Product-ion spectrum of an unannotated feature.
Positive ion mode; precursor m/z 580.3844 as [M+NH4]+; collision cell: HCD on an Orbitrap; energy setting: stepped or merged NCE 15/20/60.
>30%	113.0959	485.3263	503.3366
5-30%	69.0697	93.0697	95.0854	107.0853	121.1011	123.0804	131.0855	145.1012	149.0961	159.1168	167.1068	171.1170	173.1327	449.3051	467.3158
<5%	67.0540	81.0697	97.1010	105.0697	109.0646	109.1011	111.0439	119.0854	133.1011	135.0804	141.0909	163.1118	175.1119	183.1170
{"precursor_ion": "C32H54NO8+", "diagnostic_ions": "69.0697 = prenyl cation", "formula": "C32H50O8", "rdbe": "8", "groups": "ester; ketone; alcohol; steroid-type tetracycle", "smiles": "CC(=O)OC(C)(C)CCC(=O)C(C)(O)C1C(O)CC2(C)C3CC=C4C(CC(O)C(O)C4(C)C)C3(C)C(=O)CC12C", "name": "Cucurbitacin IIa", "main_family": "Cucurbitaceae"}
